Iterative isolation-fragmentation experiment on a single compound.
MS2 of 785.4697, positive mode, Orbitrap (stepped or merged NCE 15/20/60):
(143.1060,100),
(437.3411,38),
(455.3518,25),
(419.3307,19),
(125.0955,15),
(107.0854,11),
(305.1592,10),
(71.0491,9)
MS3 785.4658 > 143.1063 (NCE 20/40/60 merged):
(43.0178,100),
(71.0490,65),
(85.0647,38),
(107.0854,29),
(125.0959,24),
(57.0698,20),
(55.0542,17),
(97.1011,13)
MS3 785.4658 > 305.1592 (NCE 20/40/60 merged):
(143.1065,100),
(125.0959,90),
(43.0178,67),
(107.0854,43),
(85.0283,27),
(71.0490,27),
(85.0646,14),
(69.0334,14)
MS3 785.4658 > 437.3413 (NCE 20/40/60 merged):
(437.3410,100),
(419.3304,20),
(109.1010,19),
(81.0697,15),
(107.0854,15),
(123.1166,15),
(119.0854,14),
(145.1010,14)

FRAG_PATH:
C41H69O14+ -(C33H54O12)-> C8H15O2+
C41H69O14+ -(C27H44O7)-> C14H25O7+
C41H69O14+ -(C11H24O12)-> C30H45O2+
- Ion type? [M+H]+
- Molecular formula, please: C41H68O14
- Assign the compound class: Lipids and lipid-like molecules > Steroids and steroid derivatives
- Predicted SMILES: CC(C)(OC1OC(CO)C(O)C(O)C1O)C1CCC(C)(C2C(O)CC3(C)C4CC(O)C5C(C)(C)C(OC6OCC(O)C(O)C6O)CCC56CC46CCC23C)O1
- Name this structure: Isoastragaloside IV
